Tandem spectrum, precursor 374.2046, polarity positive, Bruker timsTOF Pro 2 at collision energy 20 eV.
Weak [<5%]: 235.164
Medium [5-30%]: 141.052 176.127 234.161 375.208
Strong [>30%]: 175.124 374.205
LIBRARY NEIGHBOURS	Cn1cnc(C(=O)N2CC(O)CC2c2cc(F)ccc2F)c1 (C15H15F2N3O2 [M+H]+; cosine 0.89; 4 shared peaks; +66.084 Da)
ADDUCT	[M+H]+
FORMULA	C21H25F2N3O
GROUPS	amide, tertiary amine, benzene ring, pyridine, piperidine, aryl fluoride
SMILES	CC(c1ccc(F)c(F)c1)N(C)C(=O)CN1CCC(c2ccncc2)CC1
NAME	N-[1-(3,4-difluorophenyl)ethyl]-N-methyl-2-[4-(pyridin-4-yl)piperidin-1-yl]acetamide
